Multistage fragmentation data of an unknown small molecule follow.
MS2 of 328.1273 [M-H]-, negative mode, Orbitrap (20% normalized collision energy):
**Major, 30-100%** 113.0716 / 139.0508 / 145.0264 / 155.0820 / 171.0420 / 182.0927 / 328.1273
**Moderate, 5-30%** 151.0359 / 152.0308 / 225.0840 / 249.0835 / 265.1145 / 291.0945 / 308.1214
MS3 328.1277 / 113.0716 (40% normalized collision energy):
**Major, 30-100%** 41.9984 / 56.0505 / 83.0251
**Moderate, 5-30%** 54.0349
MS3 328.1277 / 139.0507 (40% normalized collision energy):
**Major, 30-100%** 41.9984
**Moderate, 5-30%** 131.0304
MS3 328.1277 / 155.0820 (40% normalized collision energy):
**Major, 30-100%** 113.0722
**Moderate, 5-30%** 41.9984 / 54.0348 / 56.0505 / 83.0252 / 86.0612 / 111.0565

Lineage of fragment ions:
C15H17F3N3O2-, minus C10H8F3NO gives C5H9N2O-
C15H17F3N3O2-, minus C9H10F3N gives C6H7N2O2-
C15H17F3N3O2-, minus C8H6F3N gives C7H11N2O2-
formula	C15H18F3N3O2
smiles	NC(CC(=O)NCC(=O)NC1CC1)Cc1cc(F)c(F)cc1F
